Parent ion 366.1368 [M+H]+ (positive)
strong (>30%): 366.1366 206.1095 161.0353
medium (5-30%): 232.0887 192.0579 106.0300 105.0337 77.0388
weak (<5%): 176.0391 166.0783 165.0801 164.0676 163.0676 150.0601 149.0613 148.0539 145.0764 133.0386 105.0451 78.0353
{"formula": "C19H16FN5O2", "fragments": "232.0887 C12H11FN3O+; 206.1095 C11H13FN3+; 161.0353 C8H5N2O2+; 133.0386 C7H5N2O+; 77.0388 C6H5+", "diagnostic_ions": "77.0388 = phenyl", "smiles": "Cc1cc(C)n(-c2ccc(NC(=O)c3cc(-c4ccco4)[nH]n3)cc2F)n1", "instrument": "Bruker timsTOF Pro 2", "collision_energy": "stepped 20/40/60 eV", "ccs": "194.3"}
